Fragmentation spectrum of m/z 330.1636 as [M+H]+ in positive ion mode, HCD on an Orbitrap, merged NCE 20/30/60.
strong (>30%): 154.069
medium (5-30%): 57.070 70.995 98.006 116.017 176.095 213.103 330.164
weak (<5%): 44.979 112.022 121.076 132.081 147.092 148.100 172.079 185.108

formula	C18H23N3OS
smiles	CC(C)(C)c1nc(CNc2ccc3c(c2)CCCC(=O)N3)cs1
